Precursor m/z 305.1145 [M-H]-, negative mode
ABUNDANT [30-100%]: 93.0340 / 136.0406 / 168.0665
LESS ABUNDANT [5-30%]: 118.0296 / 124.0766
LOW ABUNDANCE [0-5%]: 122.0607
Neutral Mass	306.1216
Formula	C15H18N2O5
Fragments	168.0665 C8H10NO3-; 136.0406 C7H6NO2-; 124.0766 C7H10NO-; 118.0296 C7H4NO-; 93.0340 C6H5O-
Name	(2R)-1-[3-(4-carbamoylphenoxy)propanoyl]pyrrolidine-2-carboxylic acid
Smiles	NC(=O)c1ccc(OCCC(=O)N2CCCC2C(=O)O)cc1
Instrument	Bruker timsTOF Pro 2
Collision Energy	20/40/60 eV combined
Ccs	190.1
